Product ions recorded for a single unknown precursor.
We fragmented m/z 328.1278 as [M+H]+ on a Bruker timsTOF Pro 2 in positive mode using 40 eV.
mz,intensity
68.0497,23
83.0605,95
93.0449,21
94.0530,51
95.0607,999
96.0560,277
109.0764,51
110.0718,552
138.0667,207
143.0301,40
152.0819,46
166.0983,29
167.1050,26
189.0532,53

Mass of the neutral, [M+H]+ basis: 328.1278 - 1.0073 = 327.1205 Da
Taking C15H16F3N3O2 from the 51 candidates at 10 ppm (+3.2 ppm error, RDBE 8).
Peak-by-peak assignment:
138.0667 C6H8N3O+, loss of C9H9F3O
110.0718 C5H8N3+, loss of C10H9F3O2
96.0560 C4H6N3+, loss of C11H11F3O2
95.0607 C5H7N2+, loss of C10H10F3NO2
83.0605 C4H7N2+, loss of C11H10F3NO2
Output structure CC(Oc1ccccc1C(F)(F)F)C(=O)NCc1cnn(C)c1, formula C15H16F3N3O2.
